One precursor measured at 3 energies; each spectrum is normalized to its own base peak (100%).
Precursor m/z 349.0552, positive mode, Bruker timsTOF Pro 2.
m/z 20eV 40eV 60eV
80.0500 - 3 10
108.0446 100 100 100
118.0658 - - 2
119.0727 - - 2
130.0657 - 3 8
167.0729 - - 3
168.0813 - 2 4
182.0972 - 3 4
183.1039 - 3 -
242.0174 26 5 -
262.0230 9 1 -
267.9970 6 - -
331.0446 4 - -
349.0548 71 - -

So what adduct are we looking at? [M+H]+
Top-ranked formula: C16H17BrN2O2
Elucidated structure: Cc1[nH]ccc1C(=O)N1CCOC(c2ccccc2Br)C1
